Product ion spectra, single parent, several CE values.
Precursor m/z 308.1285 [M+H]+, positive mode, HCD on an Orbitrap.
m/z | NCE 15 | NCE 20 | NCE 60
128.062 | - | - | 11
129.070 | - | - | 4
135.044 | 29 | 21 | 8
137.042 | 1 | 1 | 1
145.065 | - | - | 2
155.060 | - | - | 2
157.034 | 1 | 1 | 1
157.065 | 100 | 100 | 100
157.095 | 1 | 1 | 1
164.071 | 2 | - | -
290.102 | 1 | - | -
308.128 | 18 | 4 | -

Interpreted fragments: 157.065 C11H9O+, 135.044 C8H7O2+, 128.062 C10H8+. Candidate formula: C19H17NO3. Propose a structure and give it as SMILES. c1cc(-c2ccoc2)ccc1CNC(=O)c1ccc(OC)cc1. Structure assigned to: N-(4-(furan-3-yl)benzyl)-4-methoxybenzamide.
